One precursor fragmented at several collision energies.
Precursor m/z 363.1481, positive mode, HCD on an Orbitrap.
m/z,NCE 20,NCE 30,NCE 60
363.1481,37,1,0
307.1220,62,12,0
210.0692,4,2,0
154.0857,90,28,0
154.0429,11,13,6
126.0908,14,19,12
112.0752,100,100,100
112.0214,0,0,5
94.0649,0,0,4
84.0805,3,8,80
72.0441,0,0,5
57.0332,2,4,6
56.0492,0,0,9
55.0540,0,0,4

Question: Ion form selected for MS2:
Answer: [M+H]+
Question: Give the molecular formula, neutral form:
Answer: C17H22N4O3S
Question: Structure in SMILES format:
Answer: CCc1nnc(-c2cc(NC(=O)C3CCN(C(C)=O)CC3)c(C)s2)o1
Question: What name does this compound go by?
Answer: 1-ACETYL-N-[5-(5-ETHYL-1,3,4-OXADIAZOL-2-YL)-2-METHYLTHIOPHEN-3-YL]PIPERIDINE-4-CARBOXAMIDE
